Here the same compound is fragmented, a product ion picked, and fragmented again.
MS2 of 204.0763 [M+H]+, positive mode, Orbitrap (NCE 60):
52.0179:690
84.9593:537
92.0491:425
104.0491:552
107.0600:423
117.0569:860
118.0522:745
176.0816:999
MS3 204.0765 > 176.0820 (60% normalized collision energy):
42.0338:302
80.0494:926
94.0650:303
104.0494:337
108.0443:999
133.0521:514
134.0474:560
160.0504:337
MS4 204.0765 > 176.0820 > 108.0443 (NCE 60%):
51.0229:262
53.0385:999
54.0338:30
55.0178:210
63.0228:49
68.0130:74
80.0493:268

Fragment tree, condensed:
C10H10N3O2+ -(CO)-> C9H10N3O+ -(C3H4N2)-> C6H6NO+
FORMULA	C10H9N3O2
SMILES	Cn1cc(-c2cncc(C(=O)O)c2)cn1
